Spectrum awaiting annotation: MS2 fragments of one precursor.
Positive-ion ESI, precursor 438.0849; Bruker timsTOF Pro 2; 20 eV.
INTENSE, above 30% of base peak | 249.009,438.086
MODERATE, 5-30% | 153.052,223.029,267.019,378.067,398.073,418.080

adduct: [M+H]+
neutral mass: 437.0769
precursor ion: C18H15F3N5O3S+
fragments: 418.080 C18H14F2N5O3S+, 398.073 C18H13FN5O3S+, 378.067 C18H12N5O3S+, 153.052 C9H7F2+
neutral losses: FH (hydrogen fluoride) to 418.080
formula: C18H14F3N5O3S
rdbe: 13
groups: amide, aniline nitrogen, sulfonamide, benzene ring, trifluoromethyl
smiles: c1(C(=O)NCCc2ccc(C(F)(F)F)cc2)nc2n(n1)-c1ccccc1S(=O)(=O)N2
